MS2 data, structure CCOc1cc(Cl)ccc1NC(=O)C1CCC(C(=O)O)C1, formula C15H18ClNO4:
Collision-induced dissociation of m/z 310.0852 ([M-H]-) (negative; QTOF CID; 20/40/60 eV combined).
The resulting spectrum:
above 30% of base peak: [310.0860, 142.0062]
5-30%: [264.0444, 140.9987, 167.9858, 282.0546, 238.0642, 170.0379]
Ion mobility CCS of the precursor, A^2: 171.7
